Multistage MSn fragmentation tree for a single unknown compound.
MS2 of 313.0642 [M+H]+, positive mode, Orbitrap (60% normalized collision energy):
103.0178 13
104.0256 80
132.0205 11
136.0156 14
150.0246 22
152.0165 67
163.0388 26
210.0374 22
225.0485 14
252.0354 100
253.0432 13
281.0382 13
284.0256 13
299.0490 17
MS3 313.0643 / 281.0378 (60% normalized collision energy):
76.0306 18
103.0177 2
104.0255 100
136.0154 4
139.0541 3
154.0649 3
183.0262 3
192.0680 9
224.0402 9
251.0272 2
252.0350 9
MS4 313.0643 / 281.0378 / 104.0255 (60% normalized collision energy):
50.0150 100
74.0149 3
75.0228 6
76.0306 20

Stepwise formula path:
C16H13N2O3S+, minus CH4O gives C15H9N2O2S+, minus C8H5N2OS gives C7H4O+
Which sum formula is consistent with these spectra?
C16H12N2O3S
Assigned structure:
COC(=O)c1ccc(C(=O)Nc2ccc3scnc3c2)cc1
